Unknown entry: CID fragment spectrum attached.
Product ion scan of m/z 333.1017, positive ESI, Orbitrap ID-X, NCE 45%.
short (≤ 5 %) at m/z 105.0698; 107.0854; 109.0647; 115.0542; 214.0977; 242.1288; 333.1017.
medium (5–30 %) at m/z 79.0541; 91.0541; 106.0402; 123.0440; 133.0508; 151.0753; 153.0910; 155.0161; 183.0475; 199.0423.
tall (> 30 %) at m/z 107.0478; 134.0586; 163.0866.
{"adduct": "[M+H]+", "precursor_ion": "C15H17N4O3S+", "fragments": "199.0423 C9H11O3S+; 183.0475 C9H11O2S+; 155.0161 C7H7O2S+; 134.0586 C6H6N4+; 133.0508 C6H5N4+; 109.0647 C7H9O+; 91.0541 C7H7+; 79.0541 C6H7+", "formula": "C15H16N4O3S", "smiles": "CCOc1ccc(S(=O)(=O)Nc2cnc3ccnn3c2)cc1C"}
